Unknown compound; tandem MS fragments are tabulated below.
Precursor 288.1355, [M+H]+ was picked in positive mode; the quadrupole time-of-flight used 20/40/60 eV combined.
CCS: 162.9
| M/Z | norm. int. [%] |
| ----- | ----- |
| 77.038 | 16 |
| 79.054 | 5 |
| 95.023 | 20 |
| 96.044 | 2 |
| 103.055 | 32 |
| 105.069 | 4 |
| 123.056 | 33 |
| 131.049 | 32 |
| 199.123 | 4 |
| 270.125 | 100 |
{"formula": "C15H17N3O3", "groups": "carboxylic acid, amide, benzene ring, pyrazole", "smiles": "CCn1cc(C(=O)NCCc2cccc(C(=O)O)c2)cn1"}
